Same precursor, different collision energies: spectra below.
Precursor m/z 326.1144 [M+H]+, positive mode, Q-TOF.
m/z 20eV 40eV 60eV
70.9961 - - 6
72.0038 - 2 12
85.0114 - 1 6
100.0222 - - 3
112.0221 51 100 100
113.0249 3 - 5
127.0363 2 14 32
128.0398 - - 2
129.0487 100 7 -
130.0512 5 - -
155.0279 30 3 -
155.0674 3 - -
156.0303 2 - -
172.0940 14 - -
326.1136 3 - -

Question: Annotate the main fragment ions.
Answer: 172.0940 C9H12F2N+; 155.0279 C6H7N2OS+; 127.0363 C7H5F2+
Question: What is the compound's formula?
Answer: C15H17F2N3OS
Question: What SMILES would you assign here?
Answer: Cc1csc(CNC(=O)NC(C)Cc2c(F)cccc2F)n1
